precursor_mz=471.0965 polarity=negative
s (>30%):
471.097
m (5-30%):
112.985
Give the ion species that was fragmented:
[M+Cl]-
Neutral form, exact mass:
436.1289
Formula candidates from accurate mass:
C10H23Cl2FN10O4 (+1.4 ppm), C16H32Cl2FN2O2PS (-2.8 ppm), C22H25ClO7 (-4.1 ppm); 133 CHNOPSFCl formulas within 5 ppm
Best-fit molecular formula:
C22H25ClO7
Which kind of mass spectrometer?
Orbitrap ID-X
Collision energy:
NCE 20
